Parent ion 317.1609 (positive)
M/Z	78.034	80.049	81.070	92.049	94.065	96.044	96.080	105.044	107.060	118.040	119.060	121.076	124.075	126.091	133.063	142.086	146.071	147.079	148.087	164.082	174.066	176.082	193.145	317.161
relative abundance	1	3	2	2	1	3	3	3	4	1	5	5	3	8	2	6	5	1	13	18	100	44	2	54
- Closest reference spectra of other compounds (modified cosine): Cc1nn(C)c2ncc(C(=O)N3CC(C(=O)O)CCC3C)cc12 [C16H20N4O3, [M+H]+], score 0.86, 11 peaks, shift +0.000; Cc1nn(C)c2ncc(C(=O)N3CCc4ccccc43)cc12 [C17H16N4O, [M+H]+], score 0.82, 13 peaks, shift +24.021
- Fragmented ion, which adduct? [M+H]+
- Give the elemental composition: C16H20N4O3
- Label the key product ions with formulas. 176.082 C9H10N3O+, 174.066 C9H8N3O+, 148.087 C8H10N3+, 142.086 C7H12NO2+, 126.091 C7H12NO+
- Precursor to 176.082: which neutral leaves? C7H11NO2
- SMILES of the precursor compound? C(=O)(O)CC1CCCN(C(=O)c2cnc3c(c2)c(C)nn3C)C1
- MS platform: Orbitrap ID-X
- Energy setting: stepped or merged NCE 20/45/60
